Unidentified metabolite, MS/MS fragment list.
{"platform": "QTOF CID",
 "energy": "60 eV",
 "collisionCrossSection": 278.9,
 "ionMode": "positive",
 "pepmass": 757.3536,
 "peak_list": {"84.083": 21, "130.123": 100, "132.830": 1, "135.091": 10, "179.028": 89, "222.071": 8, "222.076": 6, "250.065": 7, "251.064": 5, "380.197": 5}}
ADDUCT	[2M+H]+
FORMULA	C18H26N4O3S
SMILES	C(C)OC1CCN(C(=O)C(C)NC(=O)c2cc3c(C)nn(C)c3s2)CC1
